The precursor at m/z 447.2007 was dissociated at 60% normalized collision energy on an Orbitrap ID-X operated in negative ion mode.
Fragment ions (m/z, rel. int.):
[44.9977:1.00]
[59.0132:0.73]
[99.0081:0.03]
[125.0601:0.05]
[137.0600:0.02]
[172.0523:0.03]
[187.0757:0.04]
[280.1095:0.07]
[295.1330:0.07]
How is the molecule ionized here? [M+HCOO]-. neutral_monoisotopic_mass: 402.2042. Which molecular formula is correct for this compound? C23H30O6. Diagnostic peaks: 59.0132 = acetate or sugar cross-ring ion. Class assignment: Lipids and lipid-like molecules > Steroids and steroid derivatives > Pregnane steroids. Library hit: prednisolone acetate. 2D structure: CC(=O)OCC(=O)C1(O)CCC2C3CCC4=CC(=O)C=CC4(C)C3C(O)CC21C.
